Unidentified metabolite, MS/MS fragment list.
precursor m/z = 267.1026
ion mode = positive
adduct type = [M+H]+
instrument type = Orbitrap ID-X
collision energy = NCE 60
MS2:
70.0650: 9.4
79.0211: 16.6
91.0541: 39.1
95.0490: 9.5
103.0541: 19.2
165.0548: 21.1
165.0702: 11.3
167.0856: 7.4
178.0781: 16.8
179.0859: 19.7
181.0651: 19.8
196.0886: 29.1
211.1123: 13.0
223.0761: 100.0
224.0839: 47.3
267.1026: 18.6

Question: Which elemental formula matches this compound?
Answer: C17H14O3
Question: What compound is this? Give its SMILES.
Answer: COc1cc(C)c2c(=O)c(-c3ccccc3)coc2c1
Question: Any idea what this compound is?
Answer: 5-Methyl-7-methoxyisoflavone
